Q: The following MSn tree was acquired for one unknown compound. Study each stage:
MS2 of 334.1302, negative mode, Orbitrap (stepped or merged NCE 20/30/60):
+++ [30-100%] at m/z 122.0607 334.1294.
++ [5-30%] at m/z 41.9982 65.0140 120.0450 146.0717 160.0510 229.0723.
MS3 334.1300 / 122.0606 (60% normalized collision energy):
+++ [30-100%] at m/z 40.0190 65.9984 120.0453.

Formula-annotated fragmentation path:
C18H16N5O2-, minus C11H8N4O gives C7H8NO-
1. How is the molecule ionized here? [M-H]-
2. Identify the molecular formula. C18H17N5O2
3. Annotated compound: Lck inhibitor 2
4. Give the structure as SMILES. Cc1ccc(O)cc1Nc1ccnc(Nc2cccc(C(N)=O)c2)n1
